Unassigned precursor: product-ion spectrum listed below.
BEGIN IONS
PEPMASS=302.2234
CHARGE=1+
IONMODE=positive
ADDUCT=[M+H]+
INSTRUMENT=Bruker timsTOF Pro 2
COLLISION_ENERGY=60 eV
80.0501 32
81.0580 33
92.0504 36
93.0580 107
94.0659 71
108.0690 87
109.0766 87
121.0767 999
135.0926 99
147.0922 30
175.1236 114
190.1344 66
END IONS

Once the [M+H]+ adduct is accounted for, M = 302.2234 - 1.0073 = 301.2161 Da.
Considering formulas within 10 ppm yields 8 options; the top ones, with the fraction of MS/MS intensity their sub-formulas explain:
C15H28FN3O2 -1.4 ppm, 24%
C18H27N3O +2.4 ppm, 100%
C16H32NO2P -3.1 ppm, 14%
C11H24FN9 +7.5 ppm, 88%
C15H31N3OS -8.8 ppm, 24%
With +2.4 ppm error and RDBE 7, C18H27N3O fits the fragments better than the alternatives.
Interpretation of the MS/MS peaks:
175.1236 C11H15N2+, loss of C7H13NO
135.0926 C8H11N2+, loss of C10H17NO
121.0767 C7H9N2+, loss of C11H19NO
109.0766 C6H9N2+, loss of C12H19NO
93.0580 C6H7N+, loss of C12H21N2O
Fragment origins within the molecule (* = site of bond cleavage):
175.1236 *C1CCN(c2ccnc(C)c2)CC1
109.0766 *N(*)c1ccnc(C)c1
93.0580 *c1ccnc(C)c1
The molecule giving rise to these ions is Cc1cc(N2CCC(NC(=O)CC3CCCC3)CC2)ccn1 (C18H27N3O).
